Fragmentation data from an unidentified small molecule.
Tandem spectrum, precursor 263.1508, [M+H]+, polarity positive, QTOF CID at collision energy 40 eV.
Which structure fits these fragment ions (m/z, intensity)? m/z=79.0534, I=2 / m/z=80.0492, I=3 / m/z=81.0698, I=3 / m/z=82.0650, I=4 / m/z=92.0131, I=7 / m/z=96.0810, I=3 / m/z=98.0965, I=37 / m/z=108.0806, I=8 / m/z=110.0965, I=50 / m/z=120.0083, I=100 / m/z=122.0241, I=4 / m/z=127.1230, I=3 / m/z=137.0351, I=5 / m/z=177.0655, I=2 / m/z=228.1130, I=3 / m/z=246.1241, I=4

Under [M+H]+, neutral M equals 263.1508 - 1.0073 = 262.1435 Da.
Formula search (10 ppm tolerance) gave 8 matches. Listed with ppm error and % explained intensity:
C13H18N4O2 +2.1 ppm, 98%
C10H19FN4O3 -2.3 ppm, 49%
C8H19ClN8 +5.4 ppm, 52%
Best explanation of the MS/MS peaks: C13H18N4O2 (+2.1 ppm, RDBE 7).
Interpreting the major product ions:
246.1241 C13H16N3O2+, loss of ammonia (H3N)
137.0351 C6H5N2O2+, loss of C7H14N2
122.0241 C6H4NO2+, loss of C7H15N3
120.0083 C6H2NO2+, loss of C7H17N3
110.0965 C7H12N+, loss of C6H7N3O2
108.0806 C7H10N+, loss of C6H9N3O2
98.0965 C6H12N+, loss of C7H7N3O2
92.0131 C5H2NO+, loss of C8H17N3O
82.0650 C5H8N+, loss of C8H11N3O2
With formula C13H18N4O2, the structure that explains the spectrum is NC(=O)c1ccc(C(=O)NC2(C3CCNC3)CC2)[nH]1.
